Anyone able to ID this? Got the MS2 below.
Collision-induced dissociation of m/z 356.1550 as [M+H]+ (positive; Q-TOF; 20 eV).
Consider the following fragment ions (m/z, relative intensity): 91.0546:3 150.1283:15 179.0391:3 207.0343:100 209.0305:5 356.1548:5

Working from [M+H]+: M = 356.1550 - 1.0073 = 355.1477 Da.
60 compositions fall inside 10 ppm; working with C18H21N5OS (+2.9 ppm; RDBE 11).
Top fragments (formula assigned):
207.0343 C8H7N4OS+, loss of C10H15N
179.0391 C7H7N4S+, loss of C11H15NO
150.1283 C10H16N+, loss of C8H6N4OS
Rough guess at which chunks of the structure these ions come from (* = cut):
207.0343 *C(=O)CSc1ncnc2c1cnn2C
179.0391 *CSc1ncnc2c1cnn2C
150.1283 *N(Cc1ccccc1)C(C)C
In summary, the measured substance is c1ccc(CN(C(=O)CSc2ncnc3c2cnn3C)C(C)C)cc1, of composition C18H21N5OS.
